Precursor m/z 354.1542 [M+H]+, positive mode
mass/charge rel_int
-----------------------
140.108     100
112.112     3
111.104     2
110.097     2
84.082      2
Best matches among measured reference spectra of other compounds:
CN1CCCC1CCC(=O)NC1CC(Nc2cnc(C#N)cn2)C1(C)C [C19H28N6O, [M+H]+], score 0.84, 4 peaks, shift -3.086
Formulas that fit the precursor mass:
C16H18F3N5O (+1.6 ppm), C14H23N7S2 (+3.6 ppm), C11H21F2N7O2S (+6.7 ppm), C8H19F4N7O4 (+9.8 ppm), C16H24N3O4P (-10.0 ppm); 57 CHNOPSFCl formulas within 10 ppm
MolecularFormula:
C16H18F3N5O
Diagnostic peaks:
84.082 = tetrahydropyridinium (piperidine type)
RDBE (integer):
9
Identify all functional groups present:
tertiary amine; benzene ring; piperidine; trifluoromethyl
Predicted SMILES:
FC(F)(F)c1ccc(-n2nnnc2CN2CCCC3COCC32)cc1
Which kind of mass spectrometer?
Bruker timsTOF Pro 2
Energy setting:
40 eV
Collision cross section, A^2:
184.0
